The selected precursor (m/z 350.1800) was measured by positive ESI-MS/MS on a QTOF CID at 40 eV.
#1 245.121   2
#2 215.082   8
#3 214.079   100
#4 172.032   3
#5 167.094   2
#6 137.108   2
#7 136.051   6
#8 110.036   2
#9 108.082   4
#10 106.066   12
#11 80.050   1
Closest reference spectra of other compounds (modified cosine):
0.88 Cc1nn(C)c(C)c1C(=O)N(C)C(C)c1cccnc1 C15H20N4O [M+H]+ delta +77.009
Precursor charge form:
[M+H]+
Formula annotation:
C17H21F2N5O
Major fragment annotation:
214.079 C9H10F2N3O+; 172.032 C6H4F2N3O+; 136.051 C6H6N3O+
Connectivity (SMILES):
CC1CC(C(F)F)n2ncc(C(=O)N(C)C(C)c3cccnc3)c2N1
